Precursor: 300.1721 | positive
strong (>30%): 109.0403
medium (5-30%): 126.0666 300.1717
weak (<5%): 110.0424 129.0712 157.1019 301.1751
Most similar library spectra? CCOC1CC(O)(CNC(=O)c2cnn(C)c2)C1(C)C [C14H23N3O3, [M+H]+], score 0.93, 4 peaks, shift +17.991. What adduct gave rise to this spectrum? [M+H]+. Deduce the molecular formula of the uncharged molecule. C17H21N3O2. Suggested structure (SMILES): Cn1cc(C(=O)NCC2(c3ccccc3)CCOCC2)cn1. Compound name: 1-methyl-N-[(4-phenyloxan-4-yl)methyl]-1H-pyrazole-4-carboxamide. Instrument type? Bruker timsTOF Pro 2. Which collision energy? 20 eV.
